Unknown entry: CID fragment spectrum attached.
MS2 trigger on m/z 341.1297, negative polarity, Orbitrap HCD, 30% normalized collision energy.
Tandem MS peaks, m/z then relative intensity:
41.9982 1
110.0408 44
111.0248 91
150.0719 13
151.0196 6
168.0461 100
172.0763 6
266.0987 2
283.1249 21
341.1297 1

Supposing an [M-H]- ion, M works out to 341.1297 + 1.0073 = 342.1370 Da.
Accurate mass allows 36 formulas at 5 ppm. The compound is C19H19FN2O3 (-2.9 ppm, 11 rings plus double bonds).
Going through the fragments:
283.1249 C17H16FN2O-, loss of C2H2O2
172.0763 C11H10NO-, loss of C8H8FNO2
168.0461 C8H7FNO2-, loss of C11H11NO
151.0196 C8H4FO2-, loss of C11H14N2O
150.0719 C9H9FN-, loss of C10H9NO3
111.0248 C6H4FO-, loss of C13H14N2O2
Bond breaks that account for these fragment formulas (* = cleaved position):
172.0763 *C1CCC(=O)NC1c1ccccc1
168.0461 *NC(=O)COc1ccc(F)cc1
151.0196 *C(=O)COc1ccc(F)cc1
111.0248 *Oc1ccc(F)cc1
Confirmed: O=C(COc1ccc(F)cc1)NC1CCC(=O)NC1c1ccccc1 (C19H19FN2O3).
